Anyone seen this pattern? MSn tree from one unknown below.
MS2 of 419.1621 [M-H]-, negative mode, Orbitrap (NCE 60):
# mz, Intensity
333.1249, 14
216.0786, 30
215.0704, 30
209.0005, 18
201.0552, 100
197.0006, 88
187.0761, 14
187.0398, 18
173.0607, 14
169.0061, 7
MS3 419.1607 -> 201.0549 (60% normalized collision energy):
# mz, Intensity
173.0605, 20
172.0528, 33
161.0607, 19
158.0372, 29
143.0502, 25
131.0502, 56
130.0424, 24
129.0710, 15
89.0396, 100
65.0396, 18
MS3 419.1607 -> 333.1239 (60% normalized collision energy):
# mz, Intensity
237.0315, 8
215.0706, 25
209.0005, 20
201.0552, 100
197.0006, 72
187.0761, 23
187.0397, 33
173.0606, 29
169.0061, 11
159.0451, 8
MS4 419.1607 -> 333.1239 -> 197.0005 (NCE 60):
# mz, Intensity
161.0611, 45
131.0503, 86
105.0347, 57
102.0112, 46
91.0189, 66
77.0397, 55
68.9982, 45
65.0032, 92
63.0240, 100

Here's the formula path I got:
C23H28ClO5- -(C11H19ClO2)-> C12H9O3-
C23H28ClO5- -(C4H6O2)-> C19H22ClO3- -(C10H16)-> C9H6ClO3-
1. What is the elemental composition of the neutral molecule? C23H29ClO5
2. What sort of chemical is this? Lipids and lipid-like molecules > Prenol lipids > Terpene glycosides
3. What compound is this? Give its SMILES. CC(=CCc1c(O)c(Cl)c(C)c(C=O)c1O)CCC=C(C)C1CC(=O)C(C)(C)O1
4. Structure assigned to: Ascofuranone
5. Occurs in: Septoria viciae, Ascochyta viciae, Acremonium egyptiacum
